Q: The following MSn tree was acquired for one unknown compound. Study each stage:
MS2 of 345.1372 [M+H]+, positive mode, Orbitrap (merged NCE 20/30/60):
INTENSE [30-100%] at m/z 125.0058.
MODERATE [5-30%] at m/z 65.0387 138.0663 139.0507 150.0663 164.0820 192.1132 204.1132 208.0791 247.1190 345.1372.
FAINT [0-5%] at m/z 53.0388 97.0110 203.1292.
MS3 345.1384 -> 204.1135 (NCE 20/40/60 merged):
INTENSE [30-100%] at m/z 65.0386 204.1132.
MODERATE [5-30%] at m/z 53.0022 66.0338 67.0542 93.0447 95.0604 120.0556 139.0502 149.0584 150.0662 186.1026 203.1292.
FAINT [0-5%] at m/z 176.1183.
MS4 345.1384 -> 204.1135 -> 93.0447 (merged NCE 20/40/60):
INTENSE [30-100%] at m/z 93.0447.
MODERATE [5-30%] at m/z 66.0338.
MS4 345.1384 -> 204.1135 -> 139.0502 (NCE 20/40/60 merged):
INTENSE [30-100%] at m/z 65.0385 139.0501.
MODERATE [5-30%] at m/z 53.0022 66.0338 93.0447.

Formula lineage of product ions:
C17H21N4O2S+ -(C6H7NOS)-> C11H14N3O+ -(C6H9NO)-> C5H5N2+
{"formula": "C17H20N4O2S", "smiles": "Cc1ccc(C(=O)NC(C)C2CN(C(=O)c3ccc(C)s3)C2)nn1"}
